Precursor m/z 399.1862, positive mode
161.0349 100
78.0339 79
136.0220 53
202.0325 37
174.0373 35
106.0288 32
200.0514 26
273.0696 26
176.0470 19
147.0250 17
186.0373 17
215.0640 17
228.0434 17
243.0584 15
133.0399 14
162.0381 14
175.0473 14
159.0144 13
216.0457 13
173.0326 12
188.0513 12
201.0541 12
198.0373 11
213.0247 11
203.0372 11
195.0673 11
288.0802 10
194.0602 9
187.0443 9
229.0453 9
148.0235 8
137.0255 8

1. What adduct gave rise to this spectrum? [M+H]+
2. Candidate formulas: C16H21F3N8O (-0.3 ppm), C21H26N4O2S (+3.2 ppm), C19H28FN2O4P (+4.6 ppm), C12H26N6O9 (+7.0 ppm); 106 CHNOPSFCl formulas within 10 ppm
3. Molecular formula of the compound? C21H26N4O2S
4. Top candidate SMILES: N(C)CC1CCCN(C(=O)c2cc(-c3cc(C)sc3C)nc3onc(C)c23)C1
5. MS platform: Bruker timsTOF Pro 2
6. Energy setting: 60 eV
7. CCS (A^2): 205.1
